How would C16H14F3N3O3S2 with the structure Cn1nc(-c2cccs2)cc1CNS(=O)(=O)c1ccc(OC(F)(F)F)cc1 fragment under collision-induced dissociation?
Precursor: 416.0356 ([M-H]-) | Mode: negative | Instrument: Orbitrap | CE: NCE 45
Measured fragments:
**++ (5–30 %)** 416.0379 54.0344 239.9947 [C7H5F3NO3S-]
**+++ (> 30 %)** 224.9839 [C7H4F3O3S-] 84.9901 [CF3O-] 107.9909 [C5H2NS-] 64.9697 [HO2S-] 163.0333 [C8H7N2S-]
